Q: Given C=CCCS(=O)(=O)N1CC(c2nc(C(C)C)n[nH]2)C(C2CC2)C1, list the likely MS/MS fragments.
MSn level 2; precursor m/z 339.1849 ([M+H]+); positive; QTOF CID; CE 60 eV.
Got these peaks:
176.1161 100
162.1035 48
191.1306 46
138.1031 45
178.1346 39
150.1035 37
175.1012 35
112.0872 29
164.1195 25
125.0952 22
135.0780 17
122.0718 17
188.1190 17
80.0498 16
192.1502 16
161.0915 16
134.0720 16
190.1326 13
174.1029 12
123.0794 12
Ion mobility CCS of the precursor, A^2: 180.8
